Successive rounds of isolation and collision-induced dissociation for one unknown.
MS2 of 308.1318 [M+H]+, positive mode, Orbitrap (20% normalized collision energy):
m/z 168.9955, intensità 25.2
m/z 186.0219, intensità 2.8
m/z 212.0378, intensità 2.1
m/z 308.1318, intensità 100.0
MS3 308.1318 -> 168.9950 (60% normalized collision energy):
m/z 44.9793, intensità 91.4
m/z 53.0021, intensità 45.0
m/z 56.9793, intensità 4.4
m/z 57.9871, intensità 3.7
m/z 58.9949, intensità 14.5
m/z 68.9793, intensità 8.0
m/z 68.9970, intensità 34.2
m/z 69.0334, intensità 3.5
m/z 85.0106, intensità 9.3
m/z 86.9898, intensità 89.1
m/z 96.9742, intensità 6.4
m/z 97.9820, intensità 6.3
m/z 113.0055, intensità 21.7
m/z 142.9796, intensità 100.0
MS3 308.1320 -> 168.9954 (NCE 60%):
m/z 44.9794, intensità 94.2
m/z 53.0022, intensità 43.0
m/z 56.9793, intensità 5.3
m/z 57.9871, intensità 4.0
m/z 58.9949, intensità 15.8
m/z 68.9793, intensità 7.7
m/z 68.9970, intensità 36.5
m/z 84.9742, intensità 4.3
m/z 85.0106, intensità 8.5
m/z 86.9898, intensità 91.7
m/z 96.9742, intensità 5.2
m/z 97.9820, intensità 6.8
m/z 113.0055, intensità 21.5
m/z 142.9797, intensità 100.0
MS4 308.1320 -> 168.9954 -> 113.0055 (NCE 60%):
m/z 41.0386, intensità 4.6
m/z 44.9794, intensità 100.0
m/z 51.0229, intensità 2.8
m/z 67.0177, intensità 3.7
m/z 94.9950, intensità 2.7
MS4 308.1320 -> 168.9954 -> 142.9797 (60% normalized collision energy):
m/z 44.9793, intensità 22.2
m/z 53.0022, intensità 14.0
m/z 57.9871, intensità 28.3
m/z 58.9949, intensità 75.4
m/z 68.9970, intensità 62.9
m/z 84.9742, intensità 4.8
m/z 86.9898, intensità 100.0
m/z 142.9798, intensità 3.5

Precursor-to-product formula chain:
C16H22NO3S+ -(C9H17N)-> C7H5O3S+ -(C2O2)-> C5H5OS+
C16H22NO3S+ -(C9H17N)-> C7H5O3S+ -(C2H2)-> C5H3O3S+
FORMULA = C16H21NO3S
SMILES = N1(C(=O)c2scc3c2OCCO3)C(C)CC2CCCCC21
